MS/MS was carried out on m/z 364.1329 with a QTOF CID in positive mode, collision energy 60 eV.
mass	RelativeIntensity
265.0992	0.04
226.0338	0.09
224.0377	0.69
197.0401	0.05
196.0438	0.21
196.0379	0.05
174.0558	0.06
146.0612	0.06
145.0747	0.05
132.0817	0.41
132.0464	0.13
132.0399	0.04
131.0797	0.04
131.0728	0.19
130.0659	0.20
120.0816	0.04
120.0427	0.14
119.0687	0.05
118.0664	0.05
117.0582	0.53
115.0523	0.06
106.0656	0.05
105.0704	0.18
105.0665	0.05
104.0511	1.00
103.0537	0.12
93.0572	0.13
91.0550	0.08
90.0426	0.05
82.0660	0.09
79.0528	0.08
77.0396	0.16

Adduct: [M+H]+
Neutral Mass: 363.1253
Precursor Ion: C17H22N3O4S+
Formula: C17H21N3O4S
Smiles: O=C1CC2CCC(CN1)N2C(=O)c1cccc(N2CCCS2(=O)=O)c1
